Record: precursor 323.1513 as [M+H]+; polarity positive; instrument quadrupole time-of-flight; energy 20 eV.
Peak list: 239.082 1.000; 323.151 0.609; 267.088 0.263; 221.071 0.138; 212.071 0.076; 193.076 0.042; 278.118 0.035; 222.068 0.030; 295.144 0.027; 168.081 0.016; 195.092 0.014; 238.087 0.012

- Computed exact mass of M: 322.1430
- Proposed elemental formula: C18H18N4O2
- Rings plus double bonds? 12
- Identify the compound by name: 2-[2-(1-tert-butyl-1H-1,2,3-triazol-4-yl)ethenyl]quinoline-4-carboxylic acid
- Annotated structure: n1(C(C)(C)C)cc(C=Cc2cc(C(=O)O)c3ccccc3n2)nn1
